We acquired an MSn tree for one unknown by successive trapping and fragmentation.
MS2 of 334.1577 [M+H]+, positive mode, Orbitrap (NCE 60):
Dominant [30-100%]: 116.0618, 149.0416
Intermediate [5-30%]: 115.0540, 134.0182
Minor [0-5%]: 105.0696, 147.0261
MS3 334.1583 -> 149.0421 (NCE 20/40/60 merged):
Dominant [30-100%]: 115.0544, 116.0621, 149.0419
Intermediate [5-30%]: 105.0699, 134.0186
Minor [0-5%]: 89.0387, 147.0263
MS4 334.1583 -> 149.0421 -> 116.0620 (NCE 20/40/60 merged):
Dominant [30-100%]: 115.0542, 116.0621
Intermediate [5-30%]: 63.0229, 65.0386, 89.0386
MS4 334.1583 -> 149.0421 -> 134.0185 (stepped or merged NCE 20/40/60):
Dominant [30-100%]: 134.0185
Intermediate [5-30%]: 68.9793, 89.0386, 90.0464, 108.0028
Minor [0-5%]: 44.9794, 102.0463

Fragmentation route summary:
C17H24N3O2S+ -(C8H15N3O2)-> C9H9S+ -(HS)-> C9H8+
C17H24N3O2S+ -(C8H15N3O2)-> C9H9S+ -(CH3)-> C8H6S+
FORMULA: C17H23N3O2S
SMILES: NC(=O)NCC1CCCN(C(=O)C2CCSc3ccccc32)C1
